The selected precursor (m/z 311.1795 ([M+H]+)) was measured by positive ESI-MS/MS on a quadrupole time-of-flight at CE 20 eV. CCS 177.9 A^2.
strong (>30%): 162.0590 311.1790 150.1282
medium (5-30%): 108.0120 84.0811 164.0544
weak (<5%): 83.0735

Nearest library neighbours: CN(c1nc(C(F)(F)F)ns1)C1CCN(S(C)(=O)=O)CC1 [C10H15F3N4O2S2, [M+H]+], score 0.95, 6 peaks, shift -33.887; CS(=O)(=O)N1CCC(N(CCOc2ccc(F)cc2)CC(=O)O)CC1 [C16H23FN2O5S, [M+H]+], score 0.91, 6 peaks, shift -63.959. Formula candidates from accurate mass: C16H26N2O2S (+2.3 ppm), C14H31O3PS (-3.0 ppm), C17H27O3P (+7.9 ppm); 24 CHNOPSFCl formulas within 10 ppm. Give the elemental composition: C16H26N2O2S. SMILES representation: CCCCc1ccc(NC2CCN(S(C)(=O)=O)CC2)cc1.
